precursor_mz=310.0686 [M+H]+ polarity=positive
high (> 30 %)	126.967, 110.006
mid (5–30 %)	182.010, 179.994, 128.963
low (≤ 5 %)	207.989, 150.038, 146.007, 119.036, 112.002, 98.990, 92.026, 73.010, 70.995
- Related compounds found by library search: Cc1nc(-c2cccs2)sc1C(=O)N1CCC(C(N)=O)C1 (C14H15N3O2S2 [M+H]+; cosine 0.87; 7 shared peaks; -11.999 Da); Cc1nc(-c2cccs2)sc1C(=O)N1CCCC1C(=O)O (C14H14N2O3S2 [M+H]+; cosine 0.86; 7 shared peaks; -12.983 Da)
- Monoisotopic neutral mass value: 309.0606
- What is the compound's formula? C13H15N3O2S2
- What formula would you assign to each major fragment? 182.010 C8H8NS2+; 179.994 C8H6NS2+; 110.006 C5H4NS+
- Inferred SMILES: Cc1nc(-c2ccsc2)sc1C(=O)NC(C)(C)C(N)=O
- Instrument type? Bruker timsTOF Pro 2
- Energy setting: 60 eV
- Collision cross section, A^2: 173.4
